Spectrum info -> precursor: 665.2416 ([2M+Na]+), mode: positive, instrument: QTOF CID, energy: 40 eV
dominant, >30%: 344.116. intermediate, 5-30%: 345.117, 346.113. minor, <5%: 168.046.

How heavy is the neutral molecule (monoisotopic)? 321.1259. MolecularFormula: C14H19N5O2S. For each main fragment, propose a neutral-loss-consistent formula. 168.046 C6H11NNaOS+. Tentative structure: c1cc(-n2cnnc2SCC(=O)N(CC)CC)cnc1OC. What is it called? N,N-diethyl-2-{[4-(6-methoxypyridin-3-yl)-4H-1,2,4-triazol-3-yl]sulfanyl}acetamide.
